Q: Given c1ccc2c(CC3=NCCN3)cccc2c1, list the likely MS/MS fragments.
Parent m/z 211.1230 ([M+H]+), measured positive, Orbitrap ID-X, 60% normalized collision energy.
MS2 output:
strong (>30%): 44.0494 [C2H6N+] 141.0699 [C11H9+]
medium (5-30%): 115.0541
weak (<5%): 211.1235 [C14H15N2+]
